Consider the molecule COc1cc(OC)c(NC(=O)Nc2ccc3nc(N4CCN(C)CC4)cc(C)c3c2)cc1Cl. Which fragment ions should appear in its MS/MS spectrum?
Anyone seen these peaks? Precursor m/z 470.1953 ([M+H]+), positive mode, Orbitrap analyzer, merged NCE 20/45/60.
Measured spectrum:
s [above 30% of base peak]: 226.0977 [C13H12N3O+]
m [5-30%]: 84.0807 [C5H10N+] 283.1558 [C16H19N4O+] 470.1959 [C24H29ClN5O3+]
w [below 5%]: 200.1185 [C12H14N3+] 212.0822 [C12H10N3O+] 252.1133 [C15H14N3O+]
